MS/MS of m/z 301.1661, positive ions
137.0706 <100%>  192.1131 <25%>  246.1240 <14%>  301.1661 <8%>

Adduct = [M+H]+
Formula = C16H20N4O2
Smiles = c1cnc(C)cc1OC1CN(C(=O)c2c(C)nn(C)c2C)C1
Instrument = Orbitrap ID-X
Collision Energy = NCE 20
